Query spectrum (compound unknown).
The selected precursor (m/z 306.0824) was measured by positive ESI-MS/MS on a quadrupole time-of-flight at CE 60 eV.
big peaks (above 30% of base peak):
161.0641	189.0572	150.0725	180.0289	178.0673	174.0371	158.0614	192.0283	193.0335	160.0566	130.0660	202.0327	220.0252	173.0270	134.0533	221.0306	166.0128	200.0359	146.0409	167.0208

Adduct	[M+H]+
Neutral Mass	305.0747
Precursor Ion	C13H13FN5OS+
Fragments	192.0283 C10H7FNS+; 146.0409 C9H5FN+; 134.0533 C9H7F+
Formula	C13H12FN5OS
Rdbe	10
Groups	lactam; guanidine; benzene ring; thiazole; aryl fluoride
Smiles	NC(N)=Nc1nc(-c2cc3c(cc2F)NC(=O)CC3)cs1
Name	N''-[4-(7-fluoro-2-oxo-1,2,3,4-tetrahydroquinolin-6-yl)-1,3-thiazol-2-yl]guanidine
